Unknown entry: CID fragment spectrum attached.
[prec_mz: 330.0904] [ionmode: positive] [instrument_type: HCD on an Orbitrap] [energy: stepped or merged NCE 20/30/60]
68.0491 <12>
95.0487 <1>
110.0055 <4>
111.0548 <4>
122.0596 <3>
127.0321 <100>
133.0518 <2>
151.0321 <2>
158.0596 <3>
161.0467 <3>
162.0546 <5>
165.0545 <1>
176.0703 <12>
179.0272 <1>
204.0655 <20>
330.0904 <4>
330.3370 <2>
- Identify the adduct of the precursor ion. [M+H]+
- Which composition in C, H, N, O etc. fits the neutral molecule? C16H15N3O3S
- Suggested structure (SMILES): COc1ccc(N2C(=O)CC(Sc3nccc(C)n3)C2=O)cc1
